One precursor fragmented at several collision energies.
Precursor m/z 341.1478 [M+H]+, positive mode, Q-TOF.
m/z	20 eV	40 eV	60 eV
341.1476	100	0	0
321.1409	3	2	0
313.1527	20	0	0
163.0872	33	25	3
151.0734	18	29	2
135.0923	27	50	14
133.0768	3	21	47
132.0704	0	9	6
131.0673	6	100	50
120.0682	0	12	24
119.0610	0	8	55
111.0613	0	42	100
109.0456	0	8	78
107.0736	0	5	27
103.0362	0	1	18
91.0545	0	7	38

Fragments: 313.1527 C16H20F3N2O+, 151.0734 C7H10F3+, 131.0673 C7H9F2+, 103.0362 C5H5F2+, 91.0545 C7H7+
Formula: C17H19F3N2O2
Smiles: FC(F)(F)C1CCCC(C(=O)N2CC(=O)N(C)c3ccccc32)C1
